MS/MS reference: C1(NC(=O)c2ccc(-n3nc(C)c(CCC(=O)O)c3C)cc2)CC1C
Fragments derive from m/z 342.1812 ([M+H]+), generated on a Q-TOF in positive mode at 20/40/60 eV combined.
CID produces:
142.0659 ... 3 / 143.0728 ... 3 / 144.0813 ... 3 / 170.0760 ... 3 / 183.0925 ... 4 / 184.1002 ... 29 / 211.0873 ... 2 / 213.1030 ... 2 / 244.1214 ... 7 / 271.1083 ... 4 / 282.1607 ... 35 / 342.1832 ... 100
Collision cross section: 195.5
